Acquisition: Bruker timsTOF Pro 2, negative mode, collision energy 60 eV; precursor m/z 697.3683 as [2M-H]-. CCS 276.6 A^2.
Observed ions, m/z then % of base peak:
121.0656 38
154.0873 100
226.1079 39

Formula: C19H27NO5
Smiles: Cc1cccc(OCCC(=O)N(CCC(=O)O)C2CCOCC2)c1C
